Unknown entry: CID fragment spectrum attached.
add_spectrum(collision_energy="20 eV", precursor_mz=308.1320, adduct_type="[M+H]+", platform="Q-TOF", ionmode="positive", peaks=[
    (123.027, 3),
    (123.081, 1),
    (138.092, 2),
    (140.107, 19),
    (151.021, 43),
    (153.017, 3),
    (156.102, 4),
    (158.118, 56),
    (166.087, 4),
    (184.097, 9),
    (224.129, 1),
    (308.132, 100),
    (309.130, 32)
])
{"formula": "C16H21NO3S", "groups": "carboxylic acid; amide; piperidine; thiophene", "smiles": "O=C(O)CCC1CCN(C(=O)C2CC2c2ccsc2)CC1"}
